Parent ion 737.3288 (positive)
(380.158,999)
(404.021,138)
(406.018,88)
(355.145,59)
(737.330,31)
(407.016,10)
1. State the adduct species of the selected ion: [2M+Na]+
2. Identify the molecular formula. C19H23N3O4
3. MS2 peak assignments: 380.158 C19H23N3NaO4+
4. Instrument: Bruker timsTOF Pro 2
5. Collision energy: stepped 20/40/60 eV
6. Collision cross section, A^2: 268.8
